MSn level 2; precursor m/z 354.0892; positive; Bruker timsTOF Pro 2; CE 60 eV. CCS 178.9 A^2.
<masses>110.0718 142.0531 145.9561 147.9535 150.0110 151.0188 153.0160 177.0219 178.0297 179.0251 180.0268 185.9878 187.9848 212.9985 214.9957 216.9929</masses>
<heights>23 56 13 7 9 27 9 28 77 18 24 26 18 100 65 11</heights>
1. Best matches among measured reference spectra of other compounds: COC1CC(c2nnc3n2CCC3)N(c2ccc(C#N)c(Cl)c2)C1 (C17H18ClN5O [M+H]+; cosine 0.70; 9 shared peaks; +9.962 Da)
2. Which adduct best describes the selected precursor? [M+H]+
3. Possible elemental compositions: C19H16NO4P (+0.6 ppm), C15H17Cl2N5O (+2.6 ppm), C9H22F2N3O3PS2 (+3.1 ppm), C13H21ClNO6P (+6.9 ppm); 107 CHNOPSFCl formulas within 10 ppm
4. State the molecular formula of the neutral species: C15H17Cl2N5O
5. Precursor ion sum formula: C15H18Cl2N5O+
6. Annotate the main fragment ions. 212.9985 C9H7Cl2N2+, 185.9878 C8H6Cl2N+, 177.0219 C9H6ClN2+, 142.0531 C9H6N2+, 110.0718 C5H8N3+
7. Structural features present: methoxy, pyridine, pyrrolidine, aryl chloride
8. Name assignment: 3,5-dichloro-2-[(2S,4R)-4-methoxy-2-{5H,6H,7H-pyrrolo[2,1-c][1,2,4]triazol-3-yl}pyrrolidin-1-yl]pyridine
9. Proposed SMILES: COC1CC(c2nnc3n2CCC3)N(c2ncc(Cl)cc2Cl)C1
